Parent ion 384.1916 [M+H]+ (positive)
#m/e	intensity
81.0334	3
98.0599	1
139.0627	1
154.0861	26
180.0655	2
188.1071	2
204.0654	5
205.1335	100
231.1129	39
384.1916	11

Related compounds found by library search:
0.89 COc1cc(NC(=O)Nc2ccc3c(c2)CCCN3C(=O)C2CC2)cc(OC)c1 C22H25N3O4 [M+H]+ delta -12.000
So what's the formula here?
C21H25N3O4
What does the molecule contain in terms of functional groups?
lactam; methoxy; urea; benzene ring
Suggested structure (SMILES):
COc1ccc(NC(=O)NCC2CC(=O)N(c3ccc(C)cc3)C2)cc1OC
MS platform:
Orbitrap ID-X
CE:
NCE 20%
